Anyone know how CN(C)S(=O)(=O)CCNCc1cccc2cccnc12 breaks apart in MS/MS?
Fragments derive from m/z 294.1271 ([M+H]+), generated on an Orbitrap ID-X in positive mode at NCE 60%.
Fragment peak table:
high [> 30 %]: 142.0651 [C10H8N+] 160.0757 | mid [5–30 %]: 115.0541 | low [≤ 5 %]: 141.0573 [C10H7N+]
